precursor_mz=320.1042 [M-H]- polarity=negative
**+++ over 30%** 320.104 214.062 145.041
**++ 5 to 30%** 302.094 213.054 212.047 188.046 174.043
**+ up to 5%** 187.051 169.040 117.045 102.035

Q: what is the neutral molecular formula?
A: C18H15N3O3
Q: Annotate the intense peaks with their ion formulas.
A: 302.094 C18H12N3O2-, 214.062 C11H8N3O2-, 145.041 C8H5N2O-
Q: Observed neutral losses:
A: H2O (water) to 302.094
Q: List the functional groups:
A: amide; benzene ring
Q: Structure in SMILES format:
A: O=C(NC1COc2ccccc2C1)c1n[nH]c(=O)c2ccccc12
Q: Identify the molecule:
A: N-(3,4-dihydro-2H-1-benzopyran-3-yl)-4-oxo-3,4-dihydrophthalazine-1-carboxamide
Q: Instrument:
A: Bruker timsTOF Pro 2
Q: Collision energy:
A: stepped 20/40/60 eV
Q: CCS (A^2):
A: 181.3
